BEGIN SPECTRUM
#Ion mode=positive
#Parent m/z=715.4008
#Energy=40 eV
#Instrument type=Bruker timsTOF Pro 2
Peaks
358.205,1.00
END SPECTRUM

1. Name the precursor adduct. [2M+H]+
2. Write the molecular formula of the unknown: C19H24FN5O
